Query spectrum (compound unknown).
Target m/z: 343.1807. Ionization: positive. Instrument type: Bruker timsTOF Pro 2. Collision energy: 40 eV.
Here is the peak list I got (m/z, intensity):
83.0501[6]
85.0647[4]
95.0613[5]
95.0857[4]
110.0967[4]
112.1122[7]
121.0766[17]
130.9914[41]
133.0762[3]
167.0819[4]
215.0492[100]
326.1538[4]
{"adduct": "[M+H]+", "formula": "C15H26N4O3S", "smiles": "CC(N)C1CCCCN1S(=O)(=O)c1cnn(C2CCOCC2)c1"}
